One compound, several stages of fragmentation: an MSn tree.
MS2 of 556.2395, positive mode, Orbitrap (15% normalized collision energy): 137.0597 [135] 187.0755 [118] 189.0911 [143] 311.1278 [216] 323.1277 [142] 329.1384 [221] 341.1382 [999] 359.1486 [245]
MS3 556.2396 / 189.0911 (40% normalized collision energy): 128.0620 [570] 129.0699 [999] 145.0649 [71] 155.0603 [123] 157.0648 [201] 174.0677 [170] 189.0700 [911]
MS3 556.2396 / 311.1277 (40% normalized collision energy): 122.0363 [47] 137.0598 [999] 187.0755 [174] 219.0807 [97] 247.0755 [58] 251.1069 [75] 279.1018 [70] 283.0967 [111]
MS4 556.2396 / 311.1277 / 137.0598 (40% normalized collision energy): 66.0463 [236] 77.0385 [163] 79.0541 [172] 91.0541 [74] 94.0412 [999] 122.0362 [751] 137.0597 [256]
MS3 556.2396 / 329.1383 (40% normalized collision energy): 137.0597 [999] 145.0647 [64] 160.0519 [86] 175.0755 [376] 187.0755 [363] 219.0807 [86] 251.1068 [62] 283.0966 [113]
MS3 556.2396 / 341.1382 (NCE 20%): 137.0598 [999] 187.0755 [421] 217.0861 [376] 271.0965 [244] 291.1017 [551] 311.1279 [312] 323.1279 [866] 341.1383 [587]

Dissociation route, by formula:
C26H38NO12+, minus C14H25NO10 gives C12H13O2+
C26H38NO12+, minus C7H19NO8 gives C19H19O4+, minus C11H10O2 gives C8H9O2+
C26H38NO12+, minus C7H17NO7 gives C19H21O5+
C26H38NO12+, minus C6H17NO7 gives C20H21O5+
Q: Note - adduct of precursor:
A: [M+NH4]+
Q: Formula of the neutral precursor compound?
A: C26H34O12
Q: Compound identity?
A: challenge-125
Q: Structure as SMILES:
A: COc1cc(C(O)C2COC(c3ccc(OC4OC(CO)C(O)C(O)C4O)c(OC)c3)C2CO)ccc1O
Q: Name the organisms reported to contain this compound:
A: Saussurea laniceps
